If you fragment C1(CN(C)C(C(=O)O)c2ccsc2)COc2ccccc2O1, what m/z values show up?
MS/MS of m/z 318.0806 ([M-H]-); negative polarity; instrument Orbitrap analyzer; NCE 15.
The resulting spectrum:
108.0213 | 12 = C6H4O2-
109.0291 | 100 = C6H5O2-
274.0909 | 40 = C15H16NO2S-
318.0808 | 6 = C16H16NO4S-
